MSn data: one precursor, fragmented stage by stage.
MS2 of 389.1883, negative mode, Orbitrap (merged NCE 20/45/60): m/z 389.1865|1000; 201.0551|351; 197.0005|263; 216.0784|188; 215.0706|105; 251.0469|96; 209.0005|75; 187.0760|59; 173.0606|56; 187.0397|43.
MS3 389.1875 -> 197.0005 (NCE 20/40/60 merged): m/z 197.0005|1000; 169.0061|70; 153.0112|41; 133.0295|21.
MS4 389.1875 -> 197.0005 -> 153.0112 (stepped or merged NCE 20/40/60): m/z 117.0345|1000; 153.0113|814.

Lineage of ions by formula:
C23H30ClO3- -(C14H24)-> C9H6ClO3- -(CO2)-> C8H6ClO-
1. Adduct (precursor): [M-H]-
2. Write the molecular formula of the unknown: C23H31ClO3
3. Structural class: Prenol lipids / Sesquiterpenoids
4. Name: Ilicicolin A
5. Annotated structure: CC(C)=CCCC(C)=CCCC(C)=CCc1c(O)c(Cl)c(C)c(C=O)c1O
